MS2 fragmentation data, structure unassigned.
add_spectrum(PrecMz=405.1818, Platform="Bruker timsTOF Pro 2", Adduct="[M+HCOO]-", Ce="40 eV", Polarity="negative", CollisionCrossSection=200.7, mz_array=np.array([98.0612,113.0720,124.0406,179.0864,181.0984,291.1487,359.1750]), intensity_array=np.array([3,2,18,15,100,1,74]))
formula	C23H24N2O2
groups	amide, benzene ring
smiles	C12c3ccccc3C(CC1CNC(=O)CNC(=O)C1CC1)c1ccccc12
